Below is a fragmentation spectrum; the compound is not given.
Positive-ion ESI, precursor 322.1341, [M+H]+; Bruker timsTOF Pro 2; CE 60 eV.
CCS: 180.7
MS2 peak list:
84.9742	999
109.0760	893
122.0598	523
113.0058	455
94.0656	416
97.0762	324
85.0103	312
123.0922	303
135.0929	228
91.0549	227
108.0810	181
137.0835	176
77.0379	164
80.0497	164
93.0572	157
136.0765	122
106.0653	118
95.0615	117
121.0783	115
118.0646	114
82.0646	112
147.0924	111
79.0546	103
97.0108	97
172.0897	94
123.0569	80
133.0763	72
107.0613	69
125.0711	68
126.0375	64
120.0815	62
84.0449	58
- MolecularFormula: C14H19N5O2S
- Please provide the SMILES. CCc1nnsc1C(=O)NC1CCOC1c1cnn(C)c1C
